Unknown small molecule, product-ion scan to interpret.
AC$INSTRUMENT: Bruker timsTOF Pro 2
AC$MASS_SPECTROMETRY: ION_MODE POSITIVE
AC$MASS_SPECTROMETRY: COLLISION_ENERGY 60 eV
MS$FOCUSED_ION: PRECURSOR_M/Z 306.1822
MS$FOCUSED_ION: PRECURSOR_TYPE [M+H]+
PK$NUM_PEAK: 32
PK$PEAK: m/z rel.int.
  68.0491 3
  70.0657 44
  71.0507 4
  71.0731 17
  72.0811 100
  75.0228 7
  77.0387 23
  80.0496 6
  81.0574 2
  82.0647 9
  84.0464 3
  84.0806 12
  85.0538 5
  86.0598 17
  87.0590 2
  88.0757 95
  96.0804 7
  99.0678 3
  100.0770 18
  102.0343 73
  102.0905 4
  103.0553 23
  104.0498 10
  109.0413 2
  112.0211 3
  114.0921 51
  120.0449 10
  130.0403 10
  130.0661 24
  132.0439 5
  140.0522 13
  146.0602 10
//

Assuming [M+H]+, subtracting the adduct gives 306.1822 - 1.0073 = 305.1749 Da for the neutral.
Of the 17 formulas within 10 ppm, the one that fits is C16H23N3O3 (+3.2 ppm, RDBE 7).
Product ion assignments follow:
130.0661 C9H8N+, loss of C7H16N2O3
114.0921 C6H12NO+, loss of C10H12N2O2
102.0343 C7H4N+, loss of C9H20N2O3
88.0757 C4H10NO+, loss of C12H14N2O2
77.0387 C6H5+, loss of C10H19N3O3; phenyl
72.0811 C4H10N+, loss of C12H14N2O3
70.0657 C4H8N+, loss of C12H16N2O3
This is 4-(2-hydroxy-3-{[(4-methylmorpholin-2-yl)methyl]amino}propoxy)benzonitrile (C16H23N3O3): CN1CCOC(CNCC(O)COc2ccc(C#N)cc2)C1
